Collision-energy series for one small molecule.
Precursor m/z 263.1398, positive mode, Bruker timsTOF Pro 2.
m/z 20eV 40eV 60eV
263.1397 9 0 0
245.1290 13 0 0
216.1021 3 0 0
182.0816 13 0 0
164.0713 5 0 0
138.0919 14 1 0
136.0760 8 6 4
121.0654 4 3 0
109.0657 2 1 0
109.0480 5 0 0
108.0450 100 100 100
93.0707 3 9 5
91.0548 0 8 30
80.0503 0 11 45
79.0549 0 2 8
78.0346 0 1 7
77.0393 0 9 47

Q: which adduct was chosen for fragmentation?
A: [M+H]+
Q: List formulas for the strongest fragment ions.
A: 245.1290 C14H17N2O2+; 182.0816 C9H12NO3+; 138.0919 C8H12NO+; 108.0450 C6H6NO+; 91.0548 C7H7+; 80.0503 C5H6N+; 77.0393 C6H5+
Q: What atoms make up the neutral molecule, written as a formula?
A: C14H18N2O3
Q: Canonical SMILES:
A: Cn1cccc1C(=O)N1CCC2(CC1)CC2C(=O)O
Q: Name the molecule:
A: 6-(1-methyl-1H-pyrrole-2-carbonyl)-6-azaspiro[2.5]octane-1-carboxylic acid
